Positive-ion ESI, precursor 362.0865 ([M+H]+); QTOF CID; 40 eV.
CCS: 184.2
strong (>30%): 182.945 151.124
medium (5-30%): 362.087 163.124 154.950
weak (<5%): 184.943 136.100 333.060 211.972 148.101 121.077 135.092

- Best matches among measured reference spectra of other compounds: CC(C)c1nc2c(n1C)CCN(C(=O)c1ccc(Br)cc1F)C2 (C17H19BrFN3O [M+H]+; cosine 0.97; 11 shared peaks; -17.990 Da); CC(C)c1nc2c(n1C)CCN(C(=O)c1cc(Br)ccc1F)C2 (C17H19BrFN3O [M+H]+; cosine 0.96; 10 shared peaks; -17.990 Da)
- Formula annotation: C17H20BrN3O
- What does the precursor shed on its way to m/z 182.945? C10H17N3
- Notes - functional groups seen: amide; benzene ring; imidazole; aryl bromide
- Structure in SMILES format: CC(C)c1nc2c(n1C)CCN(C(=O)c1cccc(Br)c1)C2
